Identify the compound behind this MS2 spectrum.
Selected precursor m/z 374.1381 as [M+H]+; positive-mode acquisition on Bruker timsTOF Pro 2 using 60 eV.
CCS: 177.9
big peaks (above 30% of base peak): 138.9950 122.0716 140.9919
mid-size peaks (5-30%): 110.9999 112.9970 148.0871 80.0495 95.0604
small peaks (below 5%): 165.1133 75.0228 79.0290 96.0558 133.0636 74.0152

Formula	C18H20ClN5O2
Groups	amide; aniline nitrogen; benzene ring; piperazine; pyrimidine; aryl chloride
Smiles	CC(NC(=O)c1ccccc1Cl)C(=O)N1CCN(c2ncccn2)CC1
